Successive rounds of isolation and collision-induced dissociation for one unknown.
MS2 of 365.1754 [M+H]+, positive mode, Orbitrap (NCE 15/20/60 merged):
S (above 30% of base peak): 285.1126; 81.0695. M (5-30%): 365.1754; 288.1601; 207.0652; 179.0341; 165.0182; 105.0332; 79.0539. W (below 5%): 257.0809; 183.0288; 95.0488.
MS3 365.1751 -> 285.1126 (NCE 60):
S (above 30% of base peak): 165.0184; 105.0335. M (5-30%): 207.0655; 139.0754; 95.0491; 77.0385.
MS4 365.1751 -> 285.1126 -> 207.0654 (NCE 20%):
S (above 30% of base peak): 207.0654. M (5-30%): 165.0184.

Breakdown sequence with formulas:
C23H25O4+ -(C6H8)-> C17H17O4+
1. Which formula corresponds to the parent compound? C23H24O4
2. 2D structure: CC12CCC3C1C(c1c(cc(O)c(C(=O)c4ccccc4)c1O)O2)C3(C)C
3. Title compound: Clusiacyclol A
4. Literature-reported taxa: Clusia multiflora
